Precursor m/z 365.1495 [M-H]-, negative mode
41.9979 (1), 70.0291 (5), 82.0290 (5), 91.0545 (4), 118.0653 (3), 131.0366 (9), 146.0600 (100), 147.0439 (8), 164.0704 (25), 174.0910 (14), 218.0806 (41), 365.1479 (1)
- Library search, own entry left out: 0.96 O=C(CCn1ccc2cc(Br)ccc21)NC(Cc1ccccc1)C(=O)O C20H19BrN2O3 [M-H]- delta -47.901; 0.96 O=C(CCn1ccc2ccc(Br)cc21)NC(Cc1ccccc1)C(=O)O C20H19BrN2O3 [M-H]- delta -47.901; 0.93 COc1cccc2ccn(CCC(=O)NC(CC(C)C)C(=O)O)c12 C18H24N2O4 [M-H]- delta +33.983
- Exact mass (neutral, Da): 366.1580
- Which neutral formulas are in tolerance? C16H22F4N2O3 (+0.3 ppm), C13H23F5N2O4 (-2.8 ppm), C21H22N2O4 (-3.2 ppm), C11H26ClF3N6S (-3.4 ppm); 40 CHNOPSFCl formulas within 5 ppm
- Based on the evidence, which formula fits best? C21H22N2O4
- Which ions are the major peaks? 218.0806 C12H12NO3-; 164.0704 C9H10NO2-; 146.0600 C9H8NO-
- Name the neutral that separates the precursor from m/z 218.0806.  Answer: C9H9NO
- To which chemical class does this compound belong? Amino acids, peptides, and analogues
- Compound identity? EiM08-13459
- Any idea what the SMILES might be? COc1cccc2ccn(CCC(=O)NC(Cc3ccccc3)C(=O)O)c12
- Which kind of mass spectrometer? Orbitrap ID-X
- Collision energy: NCE 30
